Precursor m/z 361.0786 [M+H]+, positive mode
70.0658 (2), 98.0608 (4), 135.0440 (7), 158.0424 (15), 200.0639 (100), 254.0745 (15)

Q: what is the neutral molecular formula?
C13H14F2N4O4S
Exercise: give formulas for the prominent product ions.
254.0745 C11H10F2N3O2+, 200.0639 C8H8F2N3O+
Please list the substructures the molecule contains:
sulfonamide, pyridine
Annotated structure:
CN1CCC(c2nc(-c3ccc(OCC(F)F)cn3)no2)S1(=O)=O
Instrument:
Bruker timsTOF Pro 2
Collision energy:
40 eV
Collision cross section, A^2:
183.5
